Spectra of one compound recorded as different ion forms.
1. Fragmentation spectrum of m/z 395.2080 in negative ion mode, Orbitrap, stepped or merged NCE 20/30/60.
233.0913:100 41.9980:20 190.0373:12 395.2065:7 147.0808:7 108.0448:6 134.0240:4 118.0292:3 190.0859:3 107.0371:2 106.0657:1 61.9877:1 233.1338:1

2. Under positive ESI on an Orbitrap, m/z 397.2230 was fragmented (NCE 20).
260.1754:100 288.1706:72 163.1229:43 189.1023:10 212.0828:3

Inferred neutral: 396.2153 from 395.2080 as [M-H]-, 396.2157 from 397.2230 as [M+H]+
Question: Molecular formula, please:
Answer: C22H28N4O3
Question: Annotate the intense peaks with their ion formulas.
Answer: from the [M-H]- precursor, 233.0913 C12H13N2O3-, 190.0373 C9H6N2O3-, 134.0240 C7H4NO2-, 108.0448 C6H6NO-, 41.9980 CNO-
Question: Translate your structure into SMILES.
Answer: CC(C)C(NC(=O)N1CCN(c2ccccc2)CC1)C(=O)Nc1ccc(O)cc1
